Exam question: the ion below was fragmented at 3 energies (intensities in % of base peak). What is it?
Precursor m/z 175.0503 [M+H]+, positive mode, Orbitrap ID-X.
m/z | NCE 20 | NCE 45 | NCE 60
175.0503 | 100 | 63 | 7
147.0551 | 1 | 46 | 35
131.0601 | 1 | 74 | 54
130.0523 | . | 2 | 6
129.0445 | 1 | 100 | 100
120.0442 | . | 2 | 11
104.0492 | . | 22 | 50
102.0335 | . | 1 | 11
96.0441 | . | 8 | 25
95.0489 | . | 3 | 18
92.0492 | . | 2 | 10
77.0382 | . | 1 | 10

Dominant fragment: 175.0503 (C9H7N2O2+) at low energy, 129.0445 (C8H5N2+) at high energy.
FRAGMENTS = 147.0551 C8H7N2O+; 131.0601 C8H7N2+; 129.0445 C8H5N2+
FORMULA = C9H6N2O2
NAME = 1,5-Naphthyridine-3-carboxylic acid
SMILES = O=C(O)c1cnc2cccnc2c1
